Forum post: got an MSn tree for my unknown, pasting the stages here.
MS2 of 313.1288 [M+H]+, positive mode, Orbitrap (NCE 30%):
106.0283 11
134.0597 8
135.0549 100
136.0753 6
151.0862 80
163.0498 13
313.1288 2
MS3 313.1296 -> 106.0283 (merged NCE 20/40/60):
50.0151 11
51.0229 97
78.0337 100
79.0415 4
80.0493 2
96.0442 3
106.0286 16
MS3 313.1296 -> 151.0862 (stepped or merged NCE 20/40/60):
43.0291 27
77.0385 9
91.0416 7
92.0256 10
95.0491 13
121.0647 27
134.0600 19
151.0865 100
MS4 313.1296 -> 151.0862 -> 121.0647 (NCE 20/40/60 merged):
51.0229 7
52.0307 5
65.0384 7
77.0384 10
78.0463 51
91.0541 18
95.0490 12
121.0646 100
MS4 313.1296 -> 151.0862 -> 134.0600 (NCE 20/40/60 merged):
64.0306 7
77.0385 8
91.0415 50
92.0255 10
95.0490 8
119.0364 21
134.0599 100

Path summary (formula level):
C16H17N4O3+ -(C10H13N3O2)-> C6H4NO+
C16H17N4O3+ -(C8H6N2O2)-> C8H11N2O+ -(H2N2)-> C8H9O+
C16H17N4O3+ -(C8H6N2O2)-> C8H11N2O+ -(H3N)-> C8H8NO+
1. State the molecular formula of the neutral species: C16H16N4O3
2. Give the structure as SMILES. COc1ccc(C=NNC(=O)CNC(=O)c2ccncc2)cc1
